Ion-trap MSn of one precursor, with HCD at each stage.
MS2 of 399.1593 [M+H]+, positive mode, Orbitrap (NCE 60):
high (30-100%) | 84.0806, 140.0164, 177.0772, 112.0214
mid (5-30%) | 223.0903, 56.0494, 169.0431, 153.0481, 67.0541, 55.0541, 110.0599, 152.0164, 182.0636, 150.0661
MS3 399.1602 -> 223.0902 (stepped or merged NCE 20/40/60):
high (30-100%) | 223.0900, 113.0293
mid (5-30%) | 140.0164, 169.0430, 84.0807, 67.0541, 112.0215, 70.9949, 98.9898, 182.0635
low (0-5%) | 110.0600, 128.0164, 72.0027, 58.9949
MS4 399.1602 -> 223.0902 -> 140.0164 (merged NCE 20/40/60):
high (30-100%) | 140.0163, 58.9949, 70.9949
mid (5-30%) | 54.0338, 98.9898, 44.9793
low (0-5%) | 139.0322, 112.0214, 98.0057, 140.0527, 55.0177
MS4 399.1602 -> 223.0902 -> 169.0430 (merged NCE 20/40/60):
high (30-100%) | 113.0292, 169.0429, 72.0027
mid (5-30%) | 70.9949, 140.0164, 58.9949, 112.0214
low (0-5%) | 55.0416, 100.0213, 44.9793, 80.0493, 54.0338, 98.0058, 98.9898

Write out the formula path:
C19H23N6O2S+ -(C8H8N4O)-> C11H15N2OS+ -(C5H9N)-> C6H6NOS+
C19H23N6O2S+ -(C8H8N4O)-> C11H15N2OS+ -(C4H6)-> C7H9N2OS+
1. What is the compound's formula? C19H22N6O2S
2. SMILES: Cc1ncc(CC(=O)N2CCC(Oc3ncc(-c4cnn(C)c4)cn3)CC2)s1
